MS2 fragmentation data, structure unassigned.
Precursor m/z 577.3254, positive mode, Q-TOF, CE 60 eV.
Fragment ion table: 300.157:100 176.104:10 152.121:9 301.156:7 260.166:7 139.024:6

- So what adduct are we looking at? [2M+Na]+
- Ion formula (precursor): C32H46N2NaO6+
- Annotate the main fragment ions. 300.157 C16H23NNaO3+, 260.166 C16H22NO2+, 176.104 C9H15NNaO+, 152.121 C10H16O+
- Formula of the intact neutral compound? C16H23NO3
- Total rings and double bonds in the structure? 6
- Groups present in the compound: amide, phenol, alcohol, benzene ring
- Structure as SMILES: CN(Cc1ccc(O)cc1)C(=O)CC1CCCCC1O
